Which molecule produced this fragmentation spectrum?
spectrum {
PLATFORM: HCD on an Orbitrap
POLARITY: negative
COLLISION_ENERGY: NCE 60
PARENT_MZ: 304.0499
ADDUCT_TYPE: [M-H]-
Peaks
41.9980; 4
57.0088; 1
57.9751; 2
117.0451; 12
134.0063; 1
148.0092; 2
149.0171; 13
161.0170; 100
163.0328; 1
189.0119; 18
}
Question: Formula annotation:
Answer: C12H11N5O3S
Question: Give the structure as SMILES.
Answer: COc1nonc1NC(=O)CSc1nc2ccccc2[nH]1
